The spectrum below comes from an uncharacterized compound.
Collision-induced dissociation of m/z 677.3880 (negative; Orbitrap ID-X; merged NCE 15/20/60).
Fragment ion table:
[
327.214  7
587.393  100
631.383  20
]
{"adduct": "[M+HCOO]-", "neutral_mass": "632.3924", "precursor_ion": "C37H57O11-", "fragments": "631.383 C36H55O9-, 587.393 C35H55O7-", "neutral_losses": "CH2O2 (formic acid from the adduct) to 631.383", "formula": "C36H56O9", "rdbe": "9", "class": "Terpene glycosides", "np_class": "Terpenoids > Triterpenoids > Oleanane triterpenoids", "groups": "carboxylic acid; alcohol; glycoside", "smiles": "CC1OC(OC2CCC3(C)C(CCC4(C)C3CC=C3C5CC(C)(C)CCC5(C(=O)O)CCC34C(=O)O)C2(C)C)C(O)C(O)C1O"}
